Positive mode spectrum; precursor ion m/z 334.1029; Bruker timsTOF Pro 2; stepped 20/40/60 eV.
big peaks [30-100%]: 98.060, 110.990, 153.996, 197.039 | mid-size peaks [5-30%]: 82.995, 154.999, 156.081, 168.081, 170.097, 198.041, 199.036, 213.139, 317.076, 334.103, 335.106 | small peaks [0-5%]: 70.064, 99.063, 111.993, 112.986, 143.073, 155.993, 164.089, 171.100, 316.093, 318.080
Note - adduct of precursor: [M+H]+. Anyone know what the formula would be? C16H16FN3O2S. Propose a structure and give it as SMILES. NC(=O)c1ccc(C(=O)N2CCNCC2c2cccc(F)c2)s1. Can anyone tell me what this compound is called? 5-[2-(3-fluorophenyl)piperazine-1-carbonyl]thiophene-2-carboxamide.
